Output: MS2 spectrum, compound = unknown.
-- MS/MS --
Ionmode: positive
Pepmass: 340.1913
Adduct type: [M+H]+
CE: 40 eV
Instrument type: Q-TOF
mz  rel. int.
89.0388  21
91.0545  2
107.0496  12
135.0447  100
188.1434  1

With [M+H]+ as the ion type, we get M = 340.1913 - 1.0073 = 339.1840.
Only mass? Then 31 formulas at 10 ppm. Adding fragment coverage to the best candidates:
C14H25N7OS -0.3 ppm, 100%
C18H26FNO4 -1.7 ppm, 100%
C21H25NO3 +1.7 ppm, 100%
C16H26ClN5O +4.2 ppm, 100%
Coverage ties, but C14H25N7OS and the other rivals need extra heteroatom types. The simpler C21H25NO3 is right (+1.7 ppm; RDBE 10).
Fragment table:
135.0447 C8H7O2+, loss of C13H19NO
107.0496 C7H7O+, loss of C14H19NO2
89.0388 C7H5+, loss of C14H21NO3
Portions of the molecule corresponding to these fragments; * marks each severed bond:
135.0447 *C(=O)c1cccc(CO)c1
107.0496 *c1cccc(CO)c1
89.0388 *Cc1ccccc1
Compound: C1N(C(=O)c2cccc(CO)c2)CCCC1(CO)Cc1ccccc1; Formula: C21H25NO3
